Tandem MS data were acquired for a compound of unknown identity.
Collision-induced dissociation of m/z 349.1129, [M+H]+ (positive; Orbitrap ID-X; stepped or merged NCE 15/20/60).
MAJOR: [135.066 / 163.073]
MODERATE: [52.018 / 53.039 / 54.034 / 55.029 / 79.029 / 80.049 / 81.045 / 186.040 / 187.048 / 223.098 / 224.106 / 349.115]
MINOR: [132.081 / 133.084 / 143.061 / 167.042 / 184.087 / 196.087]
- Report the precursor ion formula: C14H12F3N8+
- Neutral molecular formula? C14H11F3N8
- Predicted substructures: benzene ring, imidazole, trifluoromethyl
- Resolved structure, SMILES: N(CCn1c(C(F)(F)F)nc2ccccc21)c1ccc2nnnn2n1
